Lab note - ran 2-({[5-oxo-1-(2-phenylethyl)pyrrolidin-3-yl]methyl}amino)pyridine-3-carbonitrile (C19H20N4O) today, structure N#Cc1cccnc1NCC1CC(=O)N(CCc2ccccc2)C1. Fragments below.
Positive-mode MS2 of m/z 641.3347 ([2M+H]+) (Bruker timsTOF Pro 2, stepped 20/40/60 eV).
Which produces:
**Major (> 30 %)** 321.1718
**Moderate (5–30 %)** 105.0699
**Minor (≤ 5 %)** 200.0821	202.1233
CCS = 247.9
